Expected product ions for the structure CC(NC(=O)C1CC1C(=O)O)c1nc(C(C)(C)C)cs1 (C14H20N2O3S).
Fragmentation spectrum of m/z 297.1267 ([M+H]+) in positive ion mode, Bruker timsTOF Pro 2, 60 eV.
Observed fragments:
MZ: [168.085, 153.061, 152.054, 138.038, 125.030, 112.022, 99.027]
y: [19, 51, 100, 21, 3, 7, 2]
assignment: ["C9H14NS+", "C8H11NS+", "C8H10NS+", "C7H8NS+", "C6H7NS+", "C5H6NS+", null]
CCS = 164.8
